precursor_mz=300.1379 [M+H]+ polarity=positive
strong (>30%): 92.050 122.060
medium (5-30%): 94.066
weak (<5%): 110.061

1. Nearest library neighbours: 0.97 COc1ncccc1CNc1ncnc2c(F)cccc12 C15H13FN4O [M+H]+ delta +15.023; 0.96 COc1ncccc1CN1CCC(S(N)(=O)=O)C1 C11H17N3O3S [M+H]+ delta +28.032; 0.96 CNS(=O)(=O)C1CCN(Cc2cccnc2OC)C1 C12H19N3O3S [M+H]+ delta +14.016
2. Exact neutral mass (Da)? 299.1304
3. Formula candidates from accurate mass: C11H15F2N7O (0.0 ppm), C13H21N3O3S (+0.9 ppm), C13H19ClFN5 (-2.3 ppm), C12H24Cl2FN3 (-8.4 ppm); 32 CHNOPSFCl formulas within 10 ppm
4. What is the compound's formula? C13H21N3O3S
5. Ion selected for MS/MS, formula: C13H22N3O3S+
6. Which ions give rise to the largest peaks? 122.060 C7H8NO+, 94.066 C6H8N+, 92.050 C6H6N+
7. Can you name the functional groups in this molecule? methoxy, tertiary amine, sulfonamide, pyridine, pyrrolidine
8. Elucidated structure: CCNS(=O)(=O)C1CCN(Cc2cccnc2OC)C1
9. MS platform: Bruker timsTOF Pro 2
10. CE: 40 eV
11. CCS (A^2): 166.6
